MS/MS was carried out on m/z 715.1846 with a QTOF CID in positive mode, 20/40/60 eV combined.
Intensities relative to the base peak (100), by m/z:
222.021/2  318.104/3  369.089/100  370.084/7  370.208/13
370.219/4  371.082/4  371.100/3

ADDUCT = [2M+Na]+
FORMULA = C17H18N2O4S
SMILES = O=C(NC(Cc1ccccc1)C(=O)O)c1cnc(C2CCCO2)s1
